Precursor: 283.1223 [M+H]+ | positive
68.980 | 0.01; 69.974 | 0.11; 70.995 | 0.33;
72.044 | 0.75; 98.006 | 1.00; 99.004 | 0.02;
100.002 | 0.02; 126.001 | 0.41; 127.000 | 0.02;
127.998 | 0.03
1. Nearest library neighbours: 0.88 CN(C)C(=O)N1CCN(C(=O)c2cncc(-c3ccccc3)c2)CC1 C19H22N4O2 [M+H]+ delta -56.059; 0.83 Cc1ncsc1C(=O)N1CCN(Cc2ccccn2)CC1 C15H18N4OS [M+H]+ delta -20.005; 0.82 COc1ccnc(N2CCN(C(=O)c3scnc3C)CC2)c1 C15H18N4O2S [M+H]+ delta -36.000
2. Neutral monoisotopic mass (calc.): 282.1150
3. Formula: C12H18N4O2S
4. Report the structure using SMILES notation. Cc1cc(C(=O)N2CCN(C(=O)N(C)C)CC2)ns1
5. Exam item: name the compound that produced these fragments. N,N-dimethyl-4-(5-methyl-1,2-thiazole-3-carbonyl)piperazine-1-carboxamide
6. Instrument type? Bruker timsTOF Pro 2
7. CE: 60 eV
8. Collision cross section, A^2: 159.2
